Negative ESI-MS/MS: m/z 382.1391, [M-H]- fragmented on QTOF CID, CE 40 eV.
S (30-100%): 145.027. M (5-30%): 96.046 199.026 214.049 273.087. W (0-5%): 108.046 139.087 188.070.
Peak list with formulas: 273.087 C12H12F3N2O2-, 199.026 C9H4F3NO-, 145.027 C7H4F3-. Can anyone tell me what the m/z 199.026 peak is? C9H4F3NO-. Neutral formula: C18H20F3N3O3. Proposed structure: Cc1noc(C)c1CN(C)C(=O)C(=O)NC(C)c1cccc(C(F)(F)F)c1.
